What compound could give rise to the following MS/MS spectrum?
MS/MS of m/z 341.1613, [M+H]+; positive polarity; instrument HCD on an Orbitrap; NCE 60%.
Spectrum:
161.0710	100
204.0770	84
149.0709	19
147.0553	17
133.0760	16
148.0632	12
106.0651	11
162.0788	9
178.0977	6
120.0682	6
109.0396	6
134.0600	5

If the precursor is [M+H]+, then M = 341.1613 - 1.0073 = 340.1540 Da.
Q: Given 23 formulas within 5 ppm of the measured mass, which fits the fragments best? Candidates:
C18H20N4O3 +1.4 ppm, 100%
C15H21FN4O4 -1.9 ppm, 100%
C13H21ClN8O +3.9 ppm, 100%
C12H21N8O2P +4.5 ppm, 100%
Fragment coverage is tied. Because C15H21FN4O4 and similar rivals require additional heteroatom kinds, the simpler C18H20N4O3 is chosen (+1.4 ppm; RDBE 11).
Peak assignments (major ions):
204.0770 C10H10N3O2+, loss of C8H11NO
161.0710 C9H9N2O+, loss of C9H12N2O2
149.0709 C8H9N2O+, loss of C10H12N2O2
148.0632 C8H8N2O+, loss of C10H13N2O2
147.0553 C8H7N2O+, loss of C10H14N2O2
133.0760 C8H9N2+, loss of C10H12N2O3
106.0651 C7H8N+, loss of C11H13N3O3
These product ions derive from CCOc1ccccc1NC(=O)NCc1ccc(-c2ccnn2C)o1, molecular formula C18H20N4O3.
